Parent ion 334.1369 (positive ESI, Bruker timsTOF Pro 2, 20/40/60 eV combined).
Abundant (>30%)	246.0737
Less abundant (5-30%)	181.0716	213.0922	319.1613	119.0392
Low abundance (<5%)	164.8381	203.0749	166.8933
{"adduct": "[M+H]+", "neutral_mass": "333.1289", "fragments": "246.0737 C14H10F2NO+", "formula": "C17H17F2N3O2", "rdbe": "10", "smiles": "CN(CC(N)=O)C(=O)c1cccc(NCc2cc(F)ccc2F)c1"}
